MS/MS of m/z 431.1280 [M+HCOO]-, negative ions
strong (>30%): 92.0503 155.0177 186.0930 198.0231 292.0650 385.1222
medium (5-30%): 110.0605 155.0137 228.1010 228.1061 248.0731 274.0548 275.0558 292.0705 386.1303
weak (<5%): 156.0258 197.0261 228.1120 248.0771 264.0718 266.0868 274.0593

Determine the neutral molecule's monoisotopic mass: 386.1300
Possible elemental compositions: C20H22N2O4S (-0.6 ppm), C20H25ClF2OS (+4.0 ppm), C12H21ClF2N6O4 (+4.4 ppm), C12H19ClN10O3 (-8.3 ppm), C16H28Cl2O6 (+9.1 ppm); 139 CHNOPSFCl formulas within 10 ppm
Which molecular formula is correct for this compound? C20H22N2O4S
Exercise: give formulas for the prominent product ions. 386.1303 C20H22N2O4S-; 385.1222 C20H21N2O4S-; 292.0650 C14H14NO4S-; 198.0231 C8H8NO3S-; 186.0930 C12H12NO-; 155.0177 C7H7O2S-; 110.0605 C6H8NO-; 92.0503 C6H6N-
RDBE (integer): 11
Functional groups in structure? amide, sulfone, benzene ring, piperidine
Identify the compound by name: 1-(4-methanesulfonylbenzoyl)-N-phenylpiperidine-3-carboxamide
Please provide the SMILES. CS(=O)(=O)c1ccc(C(=O)N2CCCC(C(=O)Nc3ccccc3)C2)cc1
Instrument: Bruker timsTOF Pro 2
Energy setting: 40 eV
CCS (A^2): 280.1
